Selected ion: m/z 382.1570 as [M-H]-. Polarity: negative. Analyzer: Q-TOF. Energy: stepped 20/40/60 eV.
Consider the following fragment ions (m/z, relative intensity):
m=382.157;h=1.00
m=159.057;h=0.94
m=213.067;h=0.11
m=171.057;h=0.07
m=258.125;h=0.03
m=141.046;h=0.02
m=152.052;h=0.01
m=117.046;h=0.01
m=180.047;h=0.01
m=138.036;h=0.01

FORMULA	C21H22FN3O3
SMILES	COc1ccc(CN(C)C(=O)CCCc2nc3ccccc3c(=O)[nH]2)cc1F
NAME	N-[(3-fluoro-4-methoxyphenyl)methyl]-N-methyl-4-(4-oxo-3,4-dihydroquinazolin-2-yl)butanamide
